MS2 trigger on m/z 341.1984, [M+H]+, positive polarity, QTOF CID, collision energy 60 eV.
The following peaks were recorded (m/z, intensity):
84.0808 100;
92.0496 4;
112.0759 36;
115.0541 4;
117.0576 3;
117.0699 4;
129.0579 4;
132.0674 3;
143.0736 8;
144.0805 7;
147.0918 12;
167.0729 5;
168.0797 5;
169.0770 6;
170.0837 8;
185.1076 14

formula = C19H24N4O2
smiles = Cc1cc(C)n(-c2ccccc2CNC(=O)CN2CCCCC2=O)n1
